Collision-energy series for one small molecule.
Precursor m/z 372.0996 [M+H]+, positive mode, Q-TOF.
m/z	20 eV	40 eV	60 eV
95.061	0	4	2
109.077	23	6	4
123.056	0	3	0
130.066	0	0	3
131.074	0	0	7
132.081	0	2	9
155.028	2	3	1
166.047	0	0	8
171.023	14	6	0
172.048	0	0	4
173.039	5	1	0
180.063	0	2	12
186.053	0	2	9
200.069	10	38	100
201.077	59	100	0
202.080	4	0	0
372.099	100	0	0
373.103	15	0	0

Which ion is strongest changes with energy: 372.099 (C16H17F3N3O2S+) at the low end, 200.069 (C10H9F3N+) at the high end.
{"formula": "C16H16F3N3O2S", "smiles": "O=S(=O)(c1cnc2n1CCC2)N1CCCc2c1cccc2C(F)(F)F"}
